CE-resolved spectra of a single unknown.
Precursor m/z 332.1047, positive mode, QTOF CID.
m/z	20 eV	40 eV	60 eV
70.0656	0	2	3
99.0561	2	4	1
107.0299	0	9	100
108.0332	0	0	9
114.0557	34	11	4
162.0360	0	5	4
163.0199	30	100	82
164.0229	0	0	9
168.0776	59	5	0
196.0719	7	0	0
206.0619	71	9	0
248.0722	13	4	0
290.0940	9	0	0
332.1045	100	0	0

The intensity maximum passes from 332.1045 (C16H15FN3O4+) at low energy to 107.0299 (C7H4F+) at high energy.
Question: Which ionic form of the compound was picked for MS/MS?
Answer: [M+H]+
Question: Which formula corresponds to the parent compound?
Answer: C16H14FN3O4
Question: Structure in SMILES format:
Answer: Cc1nnc(C2CN(C(=O)c3cc4cc(F)ccc4o3)CCO2)o1
